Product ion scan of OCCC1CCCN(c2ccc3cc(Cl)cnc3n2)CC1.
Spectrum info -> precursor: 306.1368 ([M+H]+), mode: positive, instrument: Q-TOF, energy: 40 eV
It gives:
peak,m/e,I(rel),assignment
1,81.071,3,C6H9+
2,163.007,7,C8H4ClN2+
3,164.014,5,
4,165.022,2,C8H6ClN2+
5,179.029,6,
6,180.033,38,C8H7ClN3+
7,192.033,62,C9H7ClN3+
8,204.033,4,C10H7ClN3+
9,206.049,21,C10H9ClN3+
10,218.049,6,C11H9ClN3+
11,220.065,3,C11H11ClN3+
12,232.065,4,C12H11ClN3+
13,260.096,4,C14H15ClN3+
14,288.127,12,C16H19ClN3+
15,304.122,3,
16,306.137,100,C16H21ClN3O+
CCS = 171.0
